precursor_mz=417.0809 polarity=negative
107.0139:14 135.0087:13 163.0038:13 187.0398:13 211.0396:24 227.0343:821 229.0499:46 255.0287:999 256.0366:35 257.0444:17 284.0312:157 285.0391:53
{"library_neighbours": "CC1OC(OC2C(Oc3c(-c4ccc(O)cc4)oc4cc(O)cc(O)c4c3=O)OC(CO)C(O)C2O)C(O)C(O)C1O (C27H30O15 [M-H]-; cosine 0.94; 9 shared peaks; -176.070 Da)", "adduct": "[M-H]-", "candidate_formulas": "C13H21ClF2N4O5S (-1.8 ppm), C26H20Cl2O (-2.3 ppm), C10H12F6N10S (+2.5 ppm), C20H18O10 (-4.4 ppm); 133 CHNOPSFCl formulas within 5 ppm", "formula": "C20H18O10", "fragments": "285.0391 C15H9O6-; 284.0312 C15H8O6-; 255.0287 C14H7O5-", "neutral_losses": "C5H8O4 (an anhydropentose) to 285.0391", "class": "Flavonoid glycosides", "np_class": "Shikimates and Phenylpropanoids / Flavonoids", "smiles": "O=c1c(OC2OCC(O)C(O)C2O)c(-c2ccc(O)cc2)oc2cc(O)cc(O)c12", "reported_from": "Rosa gallica, Rosa chinensis", "instrument": "Orbitrap ID-X", "collision_energy": "60% (normalized)"}
